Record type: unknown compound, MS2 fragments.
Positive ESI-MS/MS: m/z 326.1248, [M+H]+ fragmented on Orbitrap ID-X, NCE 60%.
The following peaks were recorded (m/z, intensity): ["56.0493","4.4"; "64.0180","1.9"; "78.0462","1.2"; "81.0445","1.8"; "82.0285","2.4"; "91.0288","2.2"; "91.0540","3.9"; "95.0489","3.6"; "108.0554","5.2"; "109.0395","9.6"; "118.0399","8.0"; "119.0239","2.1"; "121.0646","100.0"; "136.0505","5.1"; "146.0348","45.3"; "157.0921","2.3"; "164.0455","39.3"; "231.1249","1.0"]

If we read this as [M+H]+, the neutral should be 326.1248 - 1.0073 = 325.1175 Da.
At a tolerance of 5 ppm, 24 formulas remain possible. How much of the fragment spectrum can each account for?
C16H15N5O3 +0.1 ppm, 99%
C11H16ClN9O +2.7 ppm, 99%
C10H16N9O2P +3.3 ppm, 99%
C13H16FN5O4 -3.4 ppm, 99%
Fragment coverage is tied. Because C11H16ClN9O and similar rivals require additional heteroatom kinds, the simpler C16H15N5O3 is chosen (+0.1 ppm; RDBE 12).
Product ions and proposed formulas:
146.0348 C7H4N3O+, loss of C9H12N2O2
121.0646 C8H9O+, loss of C8H7N5O2; methoxybenzyl
118.0399 C6H4N3+, loss of C10H12N2O3
95.0489 C6H7O+, loss of C10H9N5O2
91.0540 C7H7+, loss of C9H9N5O3; benzyl/tropylium
All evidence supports C16H15N5O3 with the connectivity COc1ccc(CNC(=O)c2ccnc3c(C(N)=O)cnn23)cc1.
